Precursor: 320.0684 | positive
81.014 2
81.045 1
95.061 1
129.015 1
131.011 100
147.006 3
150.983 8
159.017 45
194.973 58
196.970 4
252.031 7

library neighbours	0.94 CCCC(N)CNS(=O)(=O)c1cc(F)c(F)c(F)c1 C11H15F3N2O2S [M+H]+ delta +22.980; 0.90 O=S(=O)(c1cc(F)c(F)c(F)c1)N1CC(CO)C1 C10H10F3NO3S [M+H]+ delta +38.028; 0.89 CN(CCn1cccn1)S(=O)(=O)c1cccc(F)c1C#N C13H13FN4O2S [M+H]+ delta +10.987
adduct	[M+H]+
neutral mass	319.0602
formula	C12H12F3N3O2S
precursor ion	C12H13F3N3O2S+
groups	sulfonamide, benzene ring, pyrazole, aryl fluoride
smiles	CN(CCn1cccn1)S(=O)(=O)c1cc(F)c(F)c(F)c1
instrument	Bruker timsTOF Pro 2
collision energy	40 eV
ccs	163.0
